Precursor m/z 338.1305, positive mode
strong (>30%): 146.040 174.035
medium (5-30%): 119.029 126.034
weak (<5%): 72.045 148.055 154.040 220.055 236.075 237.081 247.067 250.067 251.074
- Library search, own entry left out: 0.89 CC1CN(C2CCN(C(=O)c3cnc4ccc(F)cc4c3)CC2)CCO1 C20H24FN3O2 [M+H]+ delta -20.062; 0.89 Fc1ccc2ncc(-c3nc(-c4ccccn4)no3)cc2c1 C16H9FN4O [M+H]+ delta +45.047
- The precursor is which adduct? [M+H]+
- Anyone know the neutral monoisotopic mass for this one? 337.1227
- What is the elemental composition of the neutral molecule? C19H16FN3O2
- Top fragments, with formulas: 174.035 C10H5FNO+; 146.040 C9H5FN+; 126.034 C9H4N+
- Enter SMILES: CN(C)C(=O)c1cccc(NC(=O)c2cnc3ccc(F)cc3c2)c1
- Which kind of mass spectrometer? Bruker timsTOF Pro 2
- Which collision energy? 60 eV
- Collision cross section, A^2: 175.8
